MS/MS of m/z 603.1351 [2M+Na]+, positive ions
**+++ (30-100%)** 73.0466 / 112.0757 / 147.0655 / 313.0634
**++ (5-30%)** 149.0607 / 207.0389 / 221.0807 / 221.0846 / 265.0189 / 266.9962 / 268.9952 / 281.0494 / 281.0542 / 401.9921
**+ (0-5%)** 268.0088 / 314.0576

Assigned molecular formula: C14H14N2O3S. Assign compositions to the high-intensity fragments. 112.0757 C6H10NO+. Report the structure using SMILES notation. O=C(OCCN1CCCC1=O)c1cnc2ccsc2c1. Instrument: Bruker timsTOF Pro 2. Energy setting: 60 eV. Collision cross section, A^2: 232.0.
